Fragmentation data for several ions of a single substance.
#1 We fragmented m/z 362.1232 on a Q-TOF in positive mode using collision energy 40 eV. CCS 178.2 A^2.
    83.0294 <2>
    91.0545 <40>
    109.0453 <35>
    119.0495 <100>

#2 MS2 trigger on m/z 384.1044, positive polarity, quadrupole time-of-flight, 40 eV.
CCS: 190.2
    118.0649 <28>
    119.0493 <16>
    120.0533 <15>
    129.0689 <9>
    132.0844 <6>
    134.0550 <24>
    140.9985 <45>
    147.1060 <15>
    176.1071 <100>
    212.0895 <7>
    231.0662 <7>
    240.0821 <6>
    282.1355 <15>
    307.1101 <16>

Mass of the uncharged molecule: 361.1159 from 362.1232 as [M+H]+; 361.1152 from 384.1044 as [M+Na]+.
Question: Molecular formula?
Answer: C19H20FNO3S
Question: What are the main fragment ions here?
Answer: from the [M+Na]+ precursor, 240.0821 C15H11FNO+, 176.1071 C11H14NO+, 119.0493 C8H7O+, 118.0649 C8H8N+
Question: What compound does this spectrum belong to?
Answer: N-(1,1-dioxo-1lambda6-thiolan-3-yl)-N-[(2-fluorophenyl)methyl]-2-methylbenzamide
Question: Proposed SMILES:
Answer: Cc1ccccc1C(=O)N(Cc1ccccc1F)C1CCS(=O)(=O)C1
